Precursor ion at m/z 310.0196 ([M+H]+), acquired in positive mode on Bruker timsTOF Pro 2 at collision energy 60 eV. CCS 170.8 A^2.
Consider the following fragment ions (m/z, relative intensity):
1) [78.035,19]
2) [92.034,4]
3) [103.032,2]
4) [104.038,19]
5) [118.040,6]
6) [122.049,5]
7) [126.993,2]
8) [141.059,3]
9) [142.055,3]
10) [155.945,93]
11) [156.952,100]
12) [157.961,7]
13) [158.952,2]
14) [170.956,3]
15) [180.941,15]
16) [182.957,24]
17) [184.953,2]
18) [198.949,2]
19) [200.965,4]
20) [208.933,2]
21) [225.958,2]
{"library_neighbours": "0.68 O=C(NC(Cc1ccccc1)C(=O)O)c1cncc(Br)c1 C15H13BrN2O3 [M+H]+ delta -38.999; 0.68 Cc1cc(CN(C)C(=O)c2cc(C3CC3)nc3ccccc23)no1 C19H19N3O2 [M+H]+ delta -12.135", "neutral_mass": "309.0113", "formula": "C12H12BrN3O2", "smiles": "Brc1cncc(-c2nc(C3CCOCC3)no2)c1", "name": "3-bromo-5-[3-(oxan-4-yl)-1,2,4-oxadiazol-5-yl]pyridine"}
